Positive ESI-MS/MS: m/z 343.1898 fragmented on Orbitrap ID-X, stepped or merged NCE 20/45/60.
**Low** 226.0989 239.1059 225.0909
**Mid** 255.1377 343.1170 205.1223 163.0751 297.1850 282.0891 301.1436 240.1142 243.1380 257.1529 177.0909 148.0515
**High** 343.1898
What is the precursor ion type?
[M+H]+
Which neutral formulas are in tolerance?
C21H26O4 (-1.7 ppm), C14H32ClN2O3P (-4.0 ppm), C14H31FN2O2S2 (+4.2 ppm), C16H29F3O2S (-4.4 ppm); 21 CHNOPSFCl formulas within 5 ppm
Neutral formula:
C21H26O4
Can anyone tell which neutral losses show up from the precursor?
C3H6 (propene) to 301.1436; CH2O2 (formic acid (or H2O + CO)) to 297.1850
Chemical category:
Steroids and steroid derivatives
Structure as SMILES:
COc1c(C(C)C)cc(O)c2c1CCC1C3=C(CCC21C)C(=O)OC3
State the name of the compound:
Neotriptophenolide
